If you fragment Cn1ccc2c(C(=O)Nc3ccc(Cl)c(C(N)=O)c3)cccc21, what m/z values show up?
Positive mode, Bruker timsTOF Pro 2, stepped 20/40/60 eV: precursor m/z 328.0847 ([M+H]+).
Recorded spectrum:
103.0545 20
117.0577 20 C8H7N+
130.0657 74 C9H8N+
132.0812 47 C9H10N+
158.0606 100 C10H8NO+
311.0583 50 C17H12ClN2O2+
328.0839 12 C17H15ClN3O2+
Collision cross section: 178.3
